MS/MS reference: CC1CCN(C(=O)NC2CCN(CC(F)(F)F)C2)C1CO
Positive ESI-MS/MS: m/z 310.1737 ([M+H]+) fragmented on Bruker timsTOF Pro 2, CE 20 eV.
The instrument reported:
**Tall** 116.1076, 195.0745, 310.1746
**Medium** 142.0868, 169.0952
**Short** 99.0810, 152.0686
Ion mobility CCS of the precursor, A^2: 167.3
